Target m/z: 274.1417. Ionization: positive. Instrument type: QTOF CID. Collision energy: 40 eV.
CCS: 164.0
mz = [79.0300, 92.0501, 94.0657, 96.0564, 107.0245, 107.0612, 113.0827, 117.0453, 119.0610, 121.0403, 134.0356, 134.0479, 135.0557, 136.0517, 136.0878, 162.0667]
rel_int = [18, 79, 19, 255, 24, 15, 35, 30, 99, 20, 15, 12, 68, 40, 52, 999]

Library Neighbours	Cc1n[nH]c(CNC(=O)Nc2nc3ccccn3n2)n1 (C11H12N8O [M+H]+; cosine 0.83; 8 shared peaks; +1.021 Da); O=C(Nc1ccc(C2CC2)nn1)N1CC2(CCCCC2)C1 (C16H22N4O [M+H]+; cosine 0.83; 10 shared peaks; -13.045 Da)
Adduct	[M+H]+
Formula	C12H15N7O
Smiles	CC(NC(=O)Nc1ccc(C2CC2)nn1)c1nc[nH]n1
